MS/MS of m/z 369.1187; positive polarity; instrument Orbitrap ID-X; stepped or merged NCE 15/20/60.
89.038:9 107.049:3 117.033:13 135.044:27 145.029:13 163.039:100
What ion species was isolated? [M+H]+. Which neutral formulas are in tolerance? C17H20O9 (+1.9 ppm), C11H13FN10O4 (+2.4 ppm), C13H24F4O3S2 (+3.1 ppm), C15H23Cl2F5 (+4.7 ppm); 63 CHNOPSFCl formulas within 5 ppm. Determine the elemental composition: C17H20O9. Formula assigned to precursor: C17H21O9+. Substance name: Methyl chlorogenate. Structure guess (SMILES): COC(=O)C1(O)CC(O)C(O)C(OC(=O)C=Cc2ccc(O)c(O)c2)C1. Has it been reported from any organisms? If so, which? Sinoadina racemosa, Chimarrhis turbinata, Centaurea bracteata, Viburnum dilatatum and 14 more.
